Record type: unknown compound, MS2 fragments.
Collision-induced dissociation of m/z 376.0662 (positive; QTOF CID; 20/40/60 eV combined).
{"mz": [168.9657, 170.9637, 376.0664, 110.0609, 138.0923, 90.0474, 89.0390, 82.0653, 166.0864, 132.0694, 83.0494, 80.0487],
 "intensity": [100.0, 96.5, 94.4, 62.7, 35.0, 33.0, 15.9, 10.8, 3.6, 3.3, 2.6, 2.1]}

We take [M+H]+, so the intact neutral weighs 376.0662 - 1.0073 = 375.0589 Da.
Elemental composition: C17H18BrN3O2, +1.8 ppm, RDBE 10.
Product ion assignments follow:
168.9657 C7H6Br+, loss of C10H13N3O2
138.0923 C8H12NO+, loss of C9H7BrN2O
110.0609 C6H8NO+, loss of C11H11BrN2O
90.0474 C7H6+, loss of C10H13BrN3O2
89.0390 C7H5+, loss of C10H14BrN3O2
Everything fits CCc1noc(CC)c1Cc1nc(Cc2cccc(Br)c2)no1, a C17H18BrN3O2 molecule.
